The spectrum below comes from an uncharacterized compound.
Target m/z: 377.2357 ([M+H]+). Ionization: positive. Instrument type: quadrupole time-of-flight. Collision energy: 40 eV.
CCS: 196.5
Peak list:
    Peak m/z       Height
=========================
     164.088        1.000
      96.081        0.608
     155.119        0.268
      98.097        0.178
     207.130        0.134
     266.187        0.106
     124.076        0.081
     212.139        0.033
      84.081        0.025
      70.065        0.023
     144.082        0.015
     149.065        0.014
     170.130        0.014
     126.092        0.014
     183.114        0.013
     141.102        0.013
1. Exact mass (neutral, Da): 376.2275
2. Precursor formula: C20H30FN4O2+
3. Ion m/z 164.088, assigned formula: C10H11FN+
4. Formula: C20H29FN4O2
5. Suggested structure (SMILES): c1(NC2CCN(CC(=O)N3CCCC(NC(C)=O)C3)CC2)ccccc1F
